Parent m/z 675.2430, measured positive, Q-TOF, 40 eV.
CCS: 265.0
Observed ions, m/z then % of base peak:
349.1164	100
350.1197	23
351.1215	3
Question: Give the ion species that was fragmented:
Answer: [2M+Na]+
Question: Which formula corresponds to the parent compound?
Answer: C18H18N2O4
